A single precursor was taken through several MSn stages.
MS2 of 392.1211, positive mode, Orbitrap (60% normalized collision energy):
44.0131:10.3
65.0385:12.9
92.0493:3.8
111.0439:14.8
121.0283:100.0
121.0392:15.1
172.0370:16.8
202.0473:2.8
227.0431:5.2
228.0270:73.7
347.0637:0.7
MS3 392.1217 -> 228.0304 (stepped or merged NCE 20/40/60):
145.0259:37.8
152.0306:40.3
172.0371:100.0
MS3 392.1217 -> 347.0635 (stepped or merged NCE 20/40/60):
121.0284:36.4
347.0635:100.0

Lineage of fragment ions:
C19H17F3N3O3+ -(C2H7N)-> C17H10F3N2O3+
{"adduct": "[M+H]+", "formula": "C19H16F3N3O3", "smiles": "CCNC(=O)c1ccc(NC(=O)c2cc3c(C(F)(F)F)cc(C)nc3o2)cc1"}
